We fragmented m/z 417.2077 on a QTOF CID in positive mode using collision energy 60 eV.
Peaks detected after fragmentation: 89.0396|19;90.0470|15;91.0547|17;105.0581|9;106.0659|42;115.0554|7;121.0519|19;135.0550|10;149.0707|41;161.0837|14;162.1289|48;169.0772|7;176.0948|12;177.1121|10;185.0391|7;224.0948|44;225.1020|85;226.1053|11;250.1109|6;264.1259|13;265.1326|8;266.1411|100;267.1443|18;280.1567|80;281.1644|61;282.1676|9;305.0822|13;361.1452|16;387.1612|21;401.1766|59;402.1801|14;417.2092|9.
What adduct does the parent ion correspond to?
[M+H]+
Neutral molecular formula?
C20H28N6O2S
Structure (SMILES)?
CC(C)CNS(=O)(=O)c1ccc(CNc2ccc3nnc(C(C)(C)C)n3n2)cc1
What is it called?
4-[({3-tert-butyl-[1,2,4]triazolo[4,3-b]pyridazin-6-yl}amino)methyl]-N-(2-methylpropyl)benzene-1-sulfonamide
